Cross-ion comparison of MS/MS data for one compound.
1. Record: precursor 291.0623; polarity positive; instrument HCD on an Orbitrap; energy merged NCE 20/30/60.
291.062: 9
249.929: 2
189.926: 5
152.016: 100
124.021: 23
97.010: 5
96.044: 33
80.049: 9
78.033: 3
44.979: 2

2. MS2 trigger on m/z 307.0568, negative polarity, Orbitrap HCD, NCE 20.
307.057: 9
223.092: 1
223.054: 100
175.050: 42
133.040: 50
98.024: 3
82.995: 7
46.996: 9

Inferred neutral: 308.0656 from 291.0623 as [M+H-H2O]+; 308.0641 from 307.0568 as [M-H]-
Assigned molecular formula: C14H16N2O2S2. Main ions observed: from the [M-H]- precursor, 223.054 C10H11N2O2S-; 175.050 C9H7N2O2-; 133.040 C7H5N2O-; 82.995 C4H3S-; 46.996 CH3S-. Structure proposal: CSc1ncccc1C(=O)NCC(C)(O)c1cccs1.
